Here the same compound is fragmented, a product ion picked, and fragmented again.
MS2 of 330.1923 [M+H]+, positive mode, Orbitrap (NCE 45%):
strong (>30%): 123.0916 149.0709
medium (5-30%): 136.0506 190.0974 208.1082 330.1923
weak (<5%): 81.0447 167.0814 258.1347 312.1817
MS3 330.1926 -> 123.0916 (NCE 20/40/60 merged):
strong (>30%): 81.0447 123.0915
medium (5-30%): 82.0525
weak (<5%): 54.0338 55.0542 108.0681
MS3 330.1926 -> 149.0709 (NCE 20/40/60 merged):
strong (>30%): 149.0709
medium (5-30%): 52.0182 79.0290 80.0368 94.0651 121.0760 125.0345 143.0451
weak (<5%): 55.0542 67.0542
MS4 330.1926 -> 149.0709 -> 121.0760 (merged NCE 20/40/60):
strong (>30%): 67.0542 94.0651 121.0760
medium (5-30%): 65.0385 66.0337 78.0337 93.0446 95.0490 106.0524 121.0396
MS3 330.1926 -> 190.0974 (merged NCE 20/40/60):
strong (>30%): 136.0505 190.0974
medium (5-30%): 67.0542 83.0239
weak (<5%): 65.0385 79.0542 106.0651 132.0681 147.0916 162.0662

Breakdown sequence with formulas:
C17H24N5O2+ -(C10H13N3O2)-> C7H11N2+
C17H24N5O2+ -(C9H15N3O)-> C8H9N2O+ -(CO)-> C7H9N2+
C17H24N5O2+ -(C7H12N2O)-> C10H12N3O+
{"formula": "C17H23N5O2", "smiles": "Cn1nc(C2CCCOC2)cc1NC(=O)c1cnc2n1CCCC2"}
